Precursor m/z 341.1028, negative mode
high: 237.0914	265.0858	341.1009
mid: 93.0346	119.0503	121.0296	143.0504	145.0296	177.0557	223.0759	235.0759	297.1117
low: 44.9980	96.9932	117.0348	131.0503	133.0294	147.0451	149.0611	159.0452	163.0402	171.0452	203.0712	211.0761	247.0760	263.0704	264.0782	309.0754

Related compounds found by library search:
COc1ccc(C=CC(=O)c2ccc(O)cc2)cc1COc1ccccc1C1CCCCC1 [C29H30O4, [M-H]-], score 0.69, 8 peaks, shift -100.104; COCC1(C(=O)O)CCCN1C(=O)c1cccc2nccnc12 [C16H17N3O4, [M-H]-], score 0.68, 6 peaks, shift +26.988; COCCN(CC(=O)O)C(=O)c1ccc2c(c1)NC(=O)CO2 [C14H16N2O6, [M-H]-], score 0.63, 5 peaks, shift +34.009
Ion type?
[M-H]-
Suggest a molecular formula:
C19H18O6
Total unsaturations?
11
Suggested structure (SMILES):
C(=O)(O)C1C(c2ccc(O)cc2)C(C(=O)OC)C1c1ccc(O)cc1
Instrument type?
Orbitrap ID-X
Collision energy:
NCE 30
